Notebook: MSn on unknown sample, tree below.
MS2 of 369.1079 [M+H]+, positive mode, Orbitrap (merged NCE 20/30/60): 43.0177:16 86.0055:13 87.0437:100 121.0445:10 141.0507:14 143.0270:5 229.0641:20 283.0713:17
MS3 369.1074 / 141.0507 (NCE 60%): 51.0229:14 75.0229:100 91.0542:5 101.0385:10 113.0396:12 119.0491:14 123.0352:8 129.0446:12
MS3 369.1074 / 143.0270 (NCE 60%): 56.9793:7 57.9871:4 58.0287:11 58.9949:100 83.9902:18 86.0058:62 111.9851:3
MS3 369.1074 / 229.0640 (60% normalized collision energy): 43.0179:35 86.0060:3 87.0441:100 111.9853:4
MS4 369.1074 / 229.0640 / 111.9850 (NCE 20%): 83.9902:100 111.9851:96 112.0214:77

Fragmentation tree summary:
C17H19F2N2O3S+, minus C9H12N2O3S gives C8H7F2+
C17H19F2N2O3S+, minus C12H12F2O2 gives C5H7N2OS+
C17H19F2N2O3S+, minus C8H6F2 gives C9H13N2O3S+, minus C5H11NO2 gives C4H2NOS+
- Deduce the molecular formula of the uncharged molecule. C17H18F2N2O3S
- Translate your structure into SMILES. CC(c1cc(F)ccc1F)N(C)C(=O)c1cnc(C2(C)OCCO2)s1
